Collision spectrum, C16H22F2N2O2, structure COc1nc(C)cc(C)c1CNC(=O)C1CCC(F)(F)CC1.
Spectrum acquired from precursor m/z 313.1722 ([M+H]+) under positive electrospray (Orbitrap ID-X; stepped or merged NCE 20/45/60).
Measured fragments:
strong (>30%): 138.0914 [C8H12NO+] 150.0913 [C9H12NO+] 313.1722 [C16H23F2N2O2+]
medium (5-30%): 91.0540 [C7H7+] 93.0696 107.0727 [C7H9N+] 120.0807 [C8H10N+] 122.0963 [C8H12N+] 135.0678 [C8H9NO+] 136.0757 [C8H10NO+] 146.0601 [C9H8NO+]
weak (<5%): 79.0541 [C6H7+] 99.0603 [C6H8F+] 118.0649 [C8H8N+] 162.0360 188.0709 [C11H10NO2+]
